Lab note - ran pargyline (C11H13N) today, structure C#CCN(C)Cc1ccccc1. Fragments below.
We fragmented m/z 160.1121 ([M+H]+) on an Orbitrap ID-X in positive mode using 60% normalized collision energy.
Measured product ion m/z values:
**INTENSE (>30%)** 91.0544 [C7H7+]
**MODERATE (5-30%)** 65.0386 [C5H5+]
